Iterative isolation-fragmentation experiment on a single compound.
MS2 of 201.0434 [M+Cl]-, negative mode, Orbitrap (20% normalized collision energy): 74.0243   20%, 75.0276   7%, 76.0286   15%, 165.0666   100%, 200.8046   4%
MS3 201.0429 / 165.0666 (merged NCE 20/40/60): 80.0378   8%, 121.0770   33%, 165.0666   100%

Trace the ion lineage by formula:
C8H10ClN2O2-, minus ClH gives C8H9N2O2-
Question: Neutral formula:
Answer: C8H10N2O2
Question: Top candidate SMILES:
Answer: O=C(O)C1CCn2cncc2C1
